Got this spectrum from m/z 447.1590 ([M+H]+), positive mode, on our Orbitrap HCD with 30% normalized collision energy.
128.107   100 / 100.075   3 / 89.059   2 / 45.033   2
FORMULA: C22H24ClFN4O3
FRAGMENTS: 128.107 C7H14NO+, 100.075 C5H10NO+
DIAGNOSTIC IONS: 100.075 = methylene-morpholinium
CLASS: Organoheterocyclic compounds > Diazanaphthalenes > Benzodiazines
NAME: Gefitinib
SMILES: COc1cc2ncnc(Nc3ccc(F)c(Cl)c3)c2cc1OCCCN1CCOCC1
